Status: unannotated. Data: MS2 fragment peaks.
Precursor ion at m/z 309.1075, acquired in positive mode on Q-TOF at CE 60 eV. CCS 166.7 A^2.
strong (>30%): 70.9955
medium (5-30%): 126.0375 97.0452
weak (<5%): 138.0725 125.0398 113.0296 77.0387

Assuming [M+H]+, what neutral mass results? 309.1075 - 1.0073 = 308.1002 Da.
Candidates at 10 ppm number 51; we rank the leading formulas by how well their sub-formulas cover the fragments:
C8H17FN8S2 +0.2 ppm, 100%
C12H18F2N2O3S -1.3 ppm, 100%
C15H17FN2O2S +2.4 ppm, 100%
C12H15F3N2O4 +5.9 ppm, 100%
C8H14F2N8OS +7.4 ppm, 100%
While C15H17FN2O2S and C8H17FN8S2 explain an equal share of the peaks, the assignment goes to C15H17FN2O2S (+2.4 ppm, RDBE 8).
The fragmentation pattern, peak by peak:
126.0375 C6H8NS+, loss of C9H10FNO2
97.0452 C6H6F+, loss of C9H12N2O2S
Fragment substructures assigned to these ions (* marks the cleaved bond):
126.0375 *Cc1csc(CC)n1
97.0452 *c1ccccc1F
Final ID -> CCc1nc(CN(C)C(C(=O)O)c2ccccc2F)cs1 | C15H17FN2O2S
